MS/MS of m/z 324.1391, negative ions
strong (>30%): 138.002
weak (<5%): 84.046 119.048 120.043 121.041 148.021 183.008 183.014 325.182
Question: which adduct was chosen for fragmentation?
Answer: [M-H]-
Question: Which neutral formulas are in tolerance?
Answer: C23H19NO (-0.9 ppm), C15H23N3O3S (+1.1 ppm), C12H27N3O3S2 (-9.2 ppm); 36 CHNOPSFCl formulas within 10 ppm
Question: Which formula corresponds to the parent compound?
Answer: C15H23N3O3S
Question: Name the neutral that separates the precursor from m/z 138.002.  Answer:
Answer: C9H18N2O2
Question: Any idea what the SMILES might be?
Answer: CCNC(=O)c1cc(NC(=O)N2CCOCC2CC)c(C)s1
Question: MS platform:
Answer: Bruker timsTOF Pro 2
Question: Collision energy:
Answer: 60 eV
Question: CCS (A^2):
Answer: 185.8
